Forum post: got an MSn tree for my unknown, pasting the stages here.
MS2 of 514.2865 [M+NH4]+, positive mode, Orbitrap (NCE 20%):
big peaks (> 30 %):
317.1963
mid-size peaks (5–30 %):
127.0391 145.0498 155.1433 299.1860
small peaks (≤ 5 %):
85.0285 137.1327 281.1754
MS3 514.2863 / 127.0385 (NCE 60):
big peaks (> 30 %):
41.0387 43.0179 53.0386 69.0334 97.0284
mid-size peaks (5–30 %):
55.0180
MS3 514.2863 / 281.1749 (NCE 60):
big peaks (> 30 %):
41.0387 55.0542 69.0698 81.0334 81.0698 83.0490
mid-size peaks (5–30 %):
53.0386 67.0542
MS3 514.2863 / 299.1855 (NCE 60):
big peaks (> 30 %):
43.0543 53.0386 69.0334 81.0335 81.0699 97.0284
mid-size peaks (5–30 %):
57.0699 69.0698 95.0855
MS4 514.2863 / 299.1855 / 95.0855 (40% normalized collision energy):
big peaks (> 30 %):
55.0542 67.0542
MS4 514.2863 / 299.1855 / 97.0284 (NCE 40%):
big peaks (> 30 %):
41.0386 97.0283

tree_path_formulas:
C22H44NO12+, minus C16H37NO9 gives C6H7O3+
C22H44NO12+, minus C6H19NO8 gives C16H25O4+
C22H44NO12+, minus C6H17NO7 gives C16H27O5+, minus C9H16O5 gives C7H11+
C22H44NO12+, minus C6H17NO7 gives C16H27O5+, minus C11H22O3 gives C5H5O2+
{"formula": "C22H40O12", "class": "Lipids and lipid-like molecules > Saccharolipids", "smiles": "CC(C)CCCCCCC(=O)OCC1OC(OC2OC(CO)C(O)C(O)C2O)C(O)C(O)C1O"}
